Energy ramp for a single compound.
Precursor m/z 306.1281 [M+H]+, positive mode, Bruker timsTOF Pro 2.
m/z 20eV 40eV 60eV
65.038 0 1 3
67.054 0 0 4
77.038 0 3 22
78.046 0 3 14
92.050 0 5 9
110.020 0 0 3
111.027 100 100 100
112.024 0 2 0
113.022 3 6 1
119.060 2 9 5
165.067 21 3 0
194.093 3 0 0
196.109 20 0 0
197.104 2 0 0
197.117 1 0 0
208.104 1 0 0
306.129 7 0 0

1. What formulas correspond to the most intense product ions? 196.109 C9H14N3O2+, 165.067 C8H9N2O2+, 111.027 C6H7S+
2. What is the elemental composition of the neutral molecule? C15H19N3O2S
3. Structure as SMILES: Cc1ccc(CN(C)C(=O)c2c[nH]nc2C2CCOC2)s1
